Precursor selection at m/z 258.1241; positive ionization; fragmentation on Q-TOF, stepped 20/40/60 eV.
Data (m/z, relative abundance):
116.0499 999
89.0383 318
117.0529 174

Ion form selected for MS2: [M+H]+
Uncharged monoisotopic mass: 257.1164
Anyone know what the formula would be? C14H15N3O2
What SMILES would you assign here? CC(C)(C)c1noc(=O)n1Cc1ccc(C#N)cc1
